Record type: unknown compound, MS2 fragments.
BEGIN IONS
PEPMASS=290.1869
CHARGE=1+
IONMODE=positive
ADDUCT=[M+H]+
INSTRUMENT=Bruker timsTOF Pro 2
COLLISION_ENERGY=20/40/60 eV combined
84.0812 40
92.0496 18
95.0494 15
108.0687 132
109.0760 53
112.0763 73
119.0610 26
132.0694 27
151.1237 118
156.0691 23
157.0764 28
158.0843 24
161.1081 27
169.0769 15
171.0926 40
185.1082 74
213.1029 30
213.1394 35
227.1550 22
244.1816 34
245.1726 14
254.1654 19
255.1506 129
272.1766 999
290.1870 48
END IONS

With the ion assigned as [M+H]+, the free molecule has mass 290.1869 - 1.0073 = 289.1796.
Entry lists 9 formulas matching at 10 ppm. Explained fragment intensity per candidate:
C16H23N3O2 +2.1 ppm, 90%
C11H23F4N3O +6.6 ppm, 50%
C9H20FN9O +7.4 ppm, 89%
Tied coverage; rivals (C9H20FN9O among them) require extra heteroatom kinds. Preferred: C16H23N3O2, +2.1 ppm, RDBE 7.
Annotated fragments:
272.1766 C16H22N3O+, loss of water (H2O)
255.1506 C16H19N2O+, loss of H5NO
185.1082 C12H13N2+, loss of C4H11NO2
151.1237 C9H15N2+, loss of C7H9NO2
112.0763 C6H10NO+, loss of C10H14N2O
109.0760 C6H9N2+, loss of C10H15NO2
108.0687 C6H8N2+, loss of C10H16NO2
Substructure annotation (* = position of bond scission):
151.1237 *Nc1ccccc1NCCC
112.0763 *C1CCCCC(=O)N1
109.0760 *Nc1ccccc1N*
108.0687 *Nc1ccccc1N*
What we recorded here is 7-oxo-N-[2-(propylamino)phenyl]azepane-2-carboxamide, with formula C16H23N3O2 and SMILES C(=O)(Nc1ccccc1NCCC)C1CCCCC(=O)N1.
